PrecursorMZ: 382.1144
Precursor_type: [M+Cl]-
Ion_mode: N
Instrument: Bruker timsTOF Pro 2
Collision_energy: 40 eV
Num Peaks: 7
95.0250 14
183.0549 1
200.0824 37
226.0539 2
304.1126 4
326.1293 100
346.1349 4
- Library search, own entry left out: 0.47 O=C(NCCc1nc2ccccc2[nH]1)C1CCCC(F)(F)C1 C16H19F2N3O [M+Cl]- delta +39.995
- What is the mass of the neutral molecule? 347.1445
- Formula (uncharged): C18H19F2N3O2
- Give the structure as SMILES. O=C(Nc1cccc(Cn2cccnc2=O)c1)C1CCCC(F)(F)C1
